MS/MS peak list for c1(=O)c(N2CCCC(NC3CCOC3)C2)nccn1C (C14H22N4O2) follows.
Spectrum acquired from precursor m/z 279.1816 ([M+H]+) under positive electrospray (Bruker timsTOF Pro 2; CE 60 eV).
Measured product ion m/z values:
  80.050   21 "C5H6N+"
  81.045   16 "C4H5N2+"
  82.066   13 "C5H8N+"
  83.061   31 "C4H7N2+"
  95.061   29 "C5H7N2+"
  109.040   36 "C5H5N2O+"
  109.076   14 "C6H9N2+"
  111.055   49 "C5H7N2O+"
  121.063   13 "C8H9O+"
  123.056   15 "C6H7N2O+"
  125.058   14
  126.066   19 "C5H8N3O+"
  137.072   13 "C7H9N2O+"
  138.066   52 "C6H8N3O+"
  147.056   14 "C8H7N2O+"
  148.063   14 "C8H8N2O+"
  149.060   14
  150.066   51 "C7H8N3O+"
  164.082   100 "C8H10N3O+"
  192.113   19 "C10H14N3O+"
